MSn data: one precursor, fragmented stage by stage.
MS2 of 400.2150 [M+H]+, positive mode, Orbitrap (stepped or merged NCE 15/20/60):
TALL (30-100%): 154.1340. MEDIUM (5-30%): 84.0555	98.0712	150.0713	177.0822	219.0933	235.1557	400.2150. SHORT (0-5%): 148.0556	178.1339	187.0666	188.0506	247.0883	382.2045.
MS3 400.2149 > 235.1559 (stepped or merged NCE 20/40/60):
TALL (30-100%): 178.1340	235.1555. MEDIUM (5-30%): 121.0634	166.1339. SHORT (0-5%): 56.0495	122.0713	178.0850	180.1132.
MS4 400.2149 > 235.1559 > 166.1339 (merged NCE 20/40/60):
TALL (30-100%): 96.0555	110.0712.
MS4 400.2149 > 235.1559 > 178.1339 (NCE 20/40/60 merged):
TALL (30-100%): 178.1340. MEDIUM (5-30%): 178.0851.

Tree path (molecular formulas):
C21H27FN5O2+ -(C9H8FNO)-> C12H19N4O+ -(C3H3NO)-> C9H16N3+
C21H27FN5O2+ -(C9H8FNO)-> C12H19N4O+ -(C2H3NO)-> C10H16N3+
formula: C21H26FN5O2
smiles: c1cc(F)cc2[nH]cc(CC(NC(C)=O)C(=O)Nc3cc(CC(C)(C)C)[nH]n3)c12
